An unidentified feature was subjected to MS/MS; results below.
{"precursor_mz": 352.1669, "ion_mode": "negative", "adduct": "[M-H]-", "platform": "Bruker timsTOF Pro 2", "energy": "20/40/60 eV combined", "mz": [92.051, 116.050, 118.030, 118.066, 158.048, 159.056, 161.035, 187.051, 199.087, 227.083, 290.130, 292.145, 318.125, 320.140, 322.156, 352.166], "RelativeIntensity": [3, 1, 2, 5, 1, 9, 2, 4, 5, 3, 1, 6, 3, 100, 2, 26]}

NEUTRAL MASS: 353.1739
PRECURSOR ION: C20H22N3O3-
FRAGMENTS: 320.140 C19H18N3O2-, 292.145 C18H18N3O-, 159.056 C9H7N2O-
NEUTRAL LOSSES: CH4O (methanol) to 320.140
FORMULA: C20H23N3O3
RDBE: 11
GROUPS: amide, methoxy, carbamate, benzene ring, pyridine, piperidine
SMILES: COC(=O)Nc1cccc(C(=O)N2CCC(Cc3cccnc3)CC2)c1
